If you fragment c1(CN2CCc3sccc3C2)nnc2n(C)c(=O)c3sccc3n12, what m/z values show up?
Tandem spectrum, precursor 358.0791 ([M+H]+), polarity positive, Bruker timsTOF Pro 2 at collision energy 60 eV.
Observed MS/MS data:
152.0532; 100 (C8H10NS+)
123.0269; 11 (C7H7S+)
125.0424; 9 (C7H9S+)
122.0057; 4 (C6H4NS+)
154.0486; 4
150.0028; 3
141.0716; 3
79.0544; 3
97.0117; 3 (C5H5S+)
122.0088; 3
165.0160; 2
